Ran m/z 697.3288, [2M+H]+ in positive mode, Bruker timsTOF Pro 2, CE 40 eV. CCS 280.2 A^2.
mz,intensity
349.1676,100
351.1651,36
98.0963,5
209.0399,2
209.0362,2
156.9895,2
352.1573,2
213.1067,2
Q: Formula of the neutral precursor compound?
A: C19H25ClN2O2
Q: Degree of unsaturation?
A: 8
Q: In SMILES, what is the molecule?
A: O=C(c1ccc(OC2CCC2)cc1Cl)N1CCC2CCC(C1)N2C
